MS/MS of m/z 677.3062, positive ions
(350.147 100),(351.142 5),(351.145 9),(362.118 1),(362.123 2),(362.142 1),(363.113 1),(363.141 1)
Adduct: [2M+Na]+
Formula: C18H21N3O3
Fragments: 350.147 C18H21N3NaO3+
Instrument: Bruker timsTOF Pro 2
Collision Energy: 20 eV
Ccs: 258.1
